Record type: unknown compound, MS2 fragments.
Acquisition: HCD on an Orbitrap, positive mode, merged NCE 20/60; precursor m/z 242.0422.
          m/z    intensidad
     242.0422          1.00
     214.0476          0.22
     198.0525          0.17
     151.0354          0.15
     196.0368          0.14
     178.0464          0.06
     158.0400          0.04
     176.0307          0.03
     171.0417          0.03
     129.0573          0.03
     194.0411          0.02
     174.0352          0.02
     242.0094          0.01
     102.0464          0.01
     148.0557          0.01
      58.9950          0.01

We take [M+H]+, so the intact neutral weighs 242.0422 - 1.0073 = 241.0349 Da.
Candidates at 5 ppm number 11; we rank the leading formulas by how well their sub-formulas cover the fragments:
C11H6F3NO2 -0.6 ppm, 99%
C6H12FN3O2S2 -2.4 ppm, 72%
C6H12NO7P -0.9 ppm, 61%
C9H3N7O2 +0.4 ppm, 59%
C7H12ClNO6 -1.6 ppm, 59%
In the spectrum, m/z 129.0573 is attributed to C9H7N+ from C11H6F3NO2, which C6H12FN3O2S2 cannot reproduce.
Since C11H6F3NO2 explains more fragment intensity than any rival, it was chosen (-0.6 ppm, RDBE 8).
Observed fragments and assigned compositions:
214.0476 C10H7F3NO+, loss of carbon monoxide (CO)
198.0525 C10H7F3N+, loss of carbon dioxide (CO2)
196.0368 C10H5F3N+, loss of formic acid (or H2O + CO) (CH2O2)
178.0464 C10H6F2N+, loss of CHFO2
158.0400 C10H5FN+, loss of CH2F2O2
Final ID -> O=C(O)c1cncc2c(C(F)(F)F)cccc12 | C11H6F3NO2
